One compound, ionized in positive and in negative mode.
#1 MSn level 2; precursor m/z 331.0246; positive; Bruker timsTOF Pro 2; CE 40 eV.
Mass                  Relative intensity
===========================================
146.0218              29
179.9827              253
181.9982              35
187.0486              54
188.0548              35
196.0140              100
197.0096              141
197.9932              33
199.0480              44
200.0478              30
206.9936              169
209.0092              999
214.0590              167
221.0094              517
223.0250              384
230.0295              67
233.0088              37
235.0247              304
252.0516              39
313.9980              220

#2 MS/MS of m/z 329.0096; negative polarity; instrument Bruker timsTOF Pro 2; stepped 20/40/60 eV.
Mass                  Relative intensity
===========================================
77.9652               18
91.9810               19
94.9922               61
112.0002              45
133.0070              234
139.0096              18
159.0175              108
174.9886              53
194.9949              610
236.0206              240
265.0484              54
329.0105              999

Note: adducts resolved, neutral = 330.0173 from 331.0246 as [M+H]+, 330.0169 from 329.0096 as [M-H]-.
From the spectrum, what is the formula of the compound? C9H10ClF3N4O2S
Exercise: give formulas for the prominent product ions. from the [M-H]- precursor, 236.0206 C8H6ClF3N3-; 194.9949 C6H3ClF3N2-; 159.0175 C6H2F3N2-; 133.0070 C3H5N2O2S-; 94.9922 H3N2O2S-
SMILES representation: NS(=O)(=O)NC1CN(c2ncc(C(F)(F)F)cc2Cl)C1
Record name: N-{1-[3-chloro-5-(trifluoromethyl)pyridin-2-yl]azetidin-3-yl}aminosulfonamide
